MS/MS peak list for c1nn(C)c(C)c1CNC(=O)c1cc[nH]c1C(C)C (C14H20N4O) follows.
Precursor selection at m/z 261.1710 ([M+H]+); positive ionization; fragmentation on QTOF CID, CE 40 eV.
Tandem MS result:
**Intense, over 30%** 109.077 [C6H9N2+]
**Moderate, 5 to 30%** 108.082 [C7H10N+] / 136.076 [C8H10NO+]
**Faint, up to 5%** 80.050 [C5H6N+] / 93.058 [C6H7N+]
